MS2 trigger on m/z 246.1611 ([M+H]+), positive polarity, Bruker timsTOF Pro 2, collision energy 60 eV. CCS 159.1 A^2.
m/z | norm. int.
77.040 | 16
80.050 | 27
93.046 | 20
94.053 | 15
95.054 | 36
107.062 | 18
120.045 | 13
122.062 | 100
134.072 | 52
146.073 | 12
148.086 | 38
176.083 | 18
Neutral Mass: 245.1528
Precursor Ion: C14H20N3O+
Fragments: 148.086 C8H10N3+, 134.072 C7H8N3+, 93.046 C5H5N2+
Formula: C14H19N3O
Rdbe: 7
Groups: furan
Smiles: c1(C)oc(C)cc1-c1nnc2n1CC(C)(C)CC2
Name: 3-(2,5-dimethylfuran-3-yl)-6,6-dimethyl-5H,6H,7H,8H-[1,2,4]triazolo[4,3-a]pyridine
